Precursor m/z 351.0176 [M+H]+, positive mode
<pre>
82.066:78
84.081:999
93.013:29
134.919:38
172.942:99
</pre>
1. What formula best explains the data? C12H16BrFN2O2S
2. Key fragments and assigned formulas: 84.081 C5H10N+; 82.066 C5H8N+
3. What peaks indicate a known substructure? 84.081 = tetrahydropyridinium (piperidine type)
4. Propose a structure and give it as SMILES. CN(C1CCNCC1)S(=O)(=O)c1ccc(F)cc1Br
5. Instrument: Bruker timsTOF Pro 2
6. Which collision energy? 60 eV
7. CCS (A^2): 162.7
